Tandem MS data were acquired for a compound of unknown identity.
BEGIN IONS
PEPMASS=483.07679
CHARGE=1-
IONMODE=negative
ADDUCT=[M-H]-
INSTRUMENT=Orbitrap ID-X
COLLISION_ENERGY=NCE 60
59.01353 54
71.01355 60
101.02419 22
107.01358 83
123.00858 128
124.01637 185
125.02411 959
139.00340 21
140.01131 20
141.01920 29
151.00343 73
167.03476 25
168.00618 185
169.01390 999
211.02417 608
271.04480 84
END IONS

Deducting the [M-H]- adduct from the precursor gives 483.07679 + 1.0073 = 484.0841 Da.
Only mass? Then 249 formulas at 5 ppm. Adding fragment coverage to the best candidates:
C17H12N10O8 +0.2 ppm, 100%
C21H21FO10S +0.2 ppm, 100%
C20H20O14 -2.6 ppm, 100%
Parsimony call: C20H20O14 (-2.6 ppm, RDBE 11) beats C17H12N10O8, which covers the fragments equally but needs more heteroatom kinds.
The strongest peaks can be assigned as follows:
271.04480 C11H11O8-, loss of C9H8O6
211.02417 C9H7O6-, loss of C11H12O8
169.01390 C7H5O5-, loss of C13H14O9; gallate
168.00618 C7H4O5-, loss of C13H15O9
125.02411 C6H5O3-, loss of C14H14O11
124.01637 C6H4O3-, loss of C14H15O11
123.00858 C6H3O3-, loss of C14H16O11
Best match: C1(O)C(OC(=O)c2cc(O)c(O)c(O)c2)OC(COC(=O)c2cc(O)c(O)c(O)c2)C(O)C1O [C20H20O14]
Biosynthetic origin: Shikimates and Phenylpropanoids > Phenolic acids (C6-C1)
